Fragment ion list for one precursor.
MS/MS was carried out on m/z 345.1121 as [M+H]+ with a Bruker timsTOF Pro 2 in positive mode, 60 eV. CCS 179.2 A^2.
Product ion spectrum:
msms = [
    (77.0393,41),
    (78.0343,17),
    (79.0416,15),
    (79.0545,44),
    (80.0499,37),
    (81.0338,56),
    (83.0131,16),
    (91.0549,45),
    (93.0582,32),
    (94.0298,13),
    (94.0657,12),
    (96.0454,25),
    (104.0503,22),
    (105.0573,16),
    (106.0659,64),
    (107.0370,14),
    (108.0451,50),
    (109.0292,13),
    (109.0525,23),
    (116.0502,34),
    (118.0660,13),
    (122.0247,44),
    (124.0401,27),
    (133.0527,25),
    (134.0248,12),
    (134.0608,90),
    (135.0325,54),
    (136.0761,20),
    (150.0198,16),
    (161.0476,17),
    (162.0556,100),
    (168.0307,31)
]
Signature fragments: 77.0393 = phenyl
Give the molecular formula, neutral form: C14H20N2O6S
Compute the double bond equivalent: 6
Substructures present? carboxylic acid, amide, sulfonamide, benzene ring
Give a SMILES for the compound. CCOc1ccc(S(=O)(=O)N(C)C)cc1NC(=O)C(C)C(=O)O
